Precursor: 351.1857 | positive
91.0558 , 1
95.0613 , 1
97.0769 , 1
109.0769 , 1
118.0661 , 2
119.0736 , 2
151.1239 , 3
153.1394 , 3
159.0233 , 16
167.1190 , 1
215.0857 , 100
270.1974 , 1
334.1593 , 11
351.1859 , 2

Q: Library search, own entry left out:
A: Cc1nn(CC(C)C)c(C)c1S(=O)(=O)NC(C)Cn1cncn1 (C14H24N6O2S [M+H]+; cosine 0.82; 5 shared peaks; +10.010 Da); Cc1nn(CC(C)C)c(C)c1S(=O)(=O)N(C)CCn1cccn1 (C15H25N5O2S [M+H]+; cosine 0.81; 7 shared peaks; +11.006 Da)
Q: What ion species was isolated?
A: [M+H]+
Q: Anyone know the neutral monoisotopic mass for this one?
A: 350.1776
Q: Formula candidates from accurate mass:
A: C17H26N4O2S (+2.2 ppm), C10H26F3N6O2P (-6.5 ppm), C9H25ClF2N8O2 (+7.8 ppm), C21H28ClFO (-8.1 ppm), C13H22N10S (+9.9 ppm); 45 CHNOPSFCl formulas within 10 ppm
Q: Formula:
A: C17H26N4O2S
Q: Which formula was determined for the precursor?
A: C17H27N4O2S+
Q: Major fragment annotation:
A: 334.1593 C17H24N3O2S+; 153.1394 C9H17N2+
Q: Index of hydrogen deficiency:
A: 7
Q: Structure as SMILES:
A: Cc1nn(CC(C)C)c(C)c1S(=O)(=O)NCC(N)c1ccccc1
Q: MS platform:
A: Bruker timsTOF Pro 2
Q: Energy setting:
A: 20/40/60 eV combined
Q: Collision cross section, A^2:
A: 191.2
